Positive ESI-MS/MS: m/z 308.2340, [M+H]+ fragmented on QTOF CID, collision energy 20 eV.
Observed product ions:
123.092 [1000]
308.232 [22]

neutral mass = 307.2260
fragments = 123.092 C7H11N2+
formula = C17H29N3O2
smiles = C1(C(=O)OCC)(C(C)C)CCN(Cc2c(C)nn(C)c2C)C1
